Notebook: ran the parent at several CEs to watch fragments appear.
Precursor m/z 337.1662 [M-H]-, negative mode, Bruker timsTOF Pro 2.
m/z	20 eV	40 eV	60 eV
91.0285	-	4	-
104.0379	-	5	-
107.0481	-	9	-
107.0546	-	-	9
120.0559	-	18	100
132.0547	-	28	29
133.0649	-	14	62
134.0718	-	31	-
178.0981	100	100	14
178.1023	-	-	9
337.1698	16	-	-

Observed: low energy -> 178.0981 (C9H12N3O-) base peak; high energy -> 120.0559 (C6H6N3-) base peak.
- Which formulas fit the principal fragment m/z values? 178.0981 C9H12N3O-; 134.0718 C7H8N3-; 132.0547 C7H6N3-; 120.0559 C6H6N3-
- Top-ranked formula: C19H22N4O2
- Deduced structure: O=C(Nc1ccc(N2CCOCC2)nc1)NC1CCc2ccccc21
- Record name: 3-(2,3-dihydro-1H-inden-1-yl)-1-[6-(morpholin-4-yl)pyridin-3-yl]urea
